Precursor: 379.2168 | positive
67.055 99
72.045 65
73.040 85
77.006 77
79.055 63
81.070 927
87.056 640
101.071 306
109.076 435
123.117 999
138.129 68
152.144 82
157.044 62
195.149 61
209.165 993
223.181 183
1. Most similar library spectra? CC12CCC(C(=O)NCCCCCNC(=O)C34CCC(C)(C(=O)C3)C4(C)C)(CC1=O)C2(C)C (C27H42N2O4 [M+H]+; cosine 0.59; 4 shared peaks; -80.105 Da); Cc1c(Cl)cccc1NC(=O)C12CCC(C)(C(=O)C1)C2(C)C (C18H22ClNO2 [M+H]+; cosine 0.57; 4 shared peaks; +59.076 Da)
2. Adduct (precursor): [M+H]+
3. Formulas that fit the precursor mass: C19H30N4O2S (+1.5 ppm), C21H28F2N2O2 (-6.2 ppm), C17H29F3N4S (+8.0 ppm); 50 CHNOPSFCl formulas within 10 ppm
4. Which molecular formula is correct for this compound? C19H30N4O2S
5. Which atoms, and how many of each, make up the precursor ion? C19H31N4O2S+
6. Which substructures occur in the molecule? amide, tertiary amine, pyrazole
7. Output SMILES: C12CCC(C1)C(C(C)NC(=O)CN1CCS(=O)CC1c1cnn(C)c1)C2
8. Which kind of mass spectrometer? Bruker timsTOF Pro 2
9. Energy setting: 40 eV
10. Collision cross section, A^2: 196.5
